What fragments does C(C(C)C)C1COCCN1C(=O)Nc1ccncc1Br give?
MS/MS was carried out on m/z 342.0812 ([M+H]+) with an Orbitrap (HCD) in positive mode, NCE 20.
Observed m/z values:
# ABUNDANT [above 30% of base peak]
342.0807 [C14H21BrN3O2+] / 198.9502 [C6H4BrN2O+] / 144.1383 [C8H18NO+]
# LESS ABUNDANT [5-30%]
114.0549 [C5H8NO2+] / 83.0855 [C6H11+]
# LOW ABUNDANCE [below 5%]
173.9551 / 55.0542 [C4H7+]
